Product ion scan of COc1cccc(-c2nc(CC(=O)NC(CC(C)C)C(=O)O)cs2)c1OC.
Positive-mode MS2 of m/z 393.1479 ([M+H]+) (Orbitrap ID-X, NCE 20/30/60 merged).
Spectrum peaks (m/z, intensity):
* 234.0584 -> 100 [C12H12NO2S+],
* 393.1477 -> 72 [C19H25N2O5S+],
* 70.9949 -> 53,
* 164.0707 -> 41,
* 262.0529 -> 40 [C13H12NO3S+],
* 347.1422 -> 39 [C18H23N2O3S+],
* 280.0639 -> 18,
* 86.0963 -> 9 [C5H12N+],
* 44.9793 -> 8,
* 203.0401 -> 6 [C11H9NOS+],
* 219.0352 -> 5 [C11H9NO2S+],
* 190.0322 -> 3 [C10H8NOS+],
* 246.0217 -> 2 [C12H8NO3S+],
* 163.0630 -> 2
